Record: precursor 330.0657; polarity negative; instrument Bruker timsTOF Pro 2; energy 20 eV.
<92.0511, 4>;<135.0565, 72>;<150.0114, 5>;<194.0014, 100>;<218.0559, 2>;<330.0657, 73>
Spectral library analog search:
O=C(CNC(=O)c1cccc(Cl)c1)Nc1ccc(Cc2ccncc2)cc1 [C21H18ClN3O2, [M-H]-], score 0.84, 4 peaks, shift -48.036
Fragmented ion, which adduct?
[M-H]-
Which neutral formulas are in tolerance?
C16H14ClN3O3 (+1.8 ppm), C17H9N5O3 (+7.4 ppm), C10H19Cl2N3O5 (+8.5 ppm); 76 CHNOPSFCl formulas within 10 ppm
What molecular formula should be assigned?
C16H14ClN3O3
Molecular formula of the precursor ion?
C16H13ClN3O3-
Total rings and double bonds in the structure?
11
Detected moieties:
amide, benzene ring, aryl chloride
What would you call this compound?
4-{2-[(3-chlorophenyl)formamido]acetamido}benzamide
Canonical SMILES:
Clc1cccc(C(=O)NCC(=O)Nc2ccc(C(N)=O)cc2)c1
